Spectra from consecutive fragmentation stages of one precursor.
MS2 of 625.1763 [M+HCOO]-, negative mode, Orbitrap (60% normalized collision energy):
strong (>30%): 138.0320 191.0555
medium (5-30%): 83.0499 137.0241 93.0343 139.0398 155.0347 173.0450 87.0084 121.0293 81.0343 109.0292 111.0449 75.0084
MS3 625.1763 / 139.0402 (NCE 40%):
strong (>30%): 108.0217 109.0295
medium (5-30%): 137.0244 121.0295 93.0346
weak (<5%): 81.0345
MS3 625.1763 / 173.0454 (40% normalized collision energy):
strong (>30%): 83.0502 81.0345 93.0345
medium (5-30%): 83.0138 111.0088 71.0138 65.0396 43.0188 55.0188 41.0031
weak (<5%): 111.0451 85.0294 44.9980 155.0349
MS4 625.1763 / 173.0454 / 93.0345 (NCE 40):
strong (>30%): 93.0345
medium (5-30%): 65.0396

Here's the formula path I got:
C28H33O16-, minus C21H26O13 gives C7H7O3-
C28H33O16-, minus C21H24O11 gives C7H9O5-, minus CH4O4 gives C6H5O-
Neutral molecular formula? C27H32O14
SMILES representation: c1ccc(C(=O)OCC2OC(Oc3ccc(O)cc3COC(=O)C3(O)C(O)CCC(O)C3O)C(O)C(O)C2O)cc1
